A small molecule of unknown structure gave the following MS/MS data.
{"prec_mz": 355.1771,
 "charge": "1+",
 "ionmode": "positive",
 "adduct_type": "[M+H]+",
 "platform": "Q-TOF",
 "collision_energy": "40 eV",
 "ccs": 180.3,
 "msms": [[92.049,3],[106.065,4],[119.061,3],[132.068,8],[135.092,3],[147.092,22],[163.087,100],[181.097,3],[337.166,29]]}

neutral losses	H2O (water) to 337.166
formula	C19H22N4O3
smiles	CC(=O)Nc1ccc(NC(=O)c2cc(N3CCOCC3)ccn2)cc1C
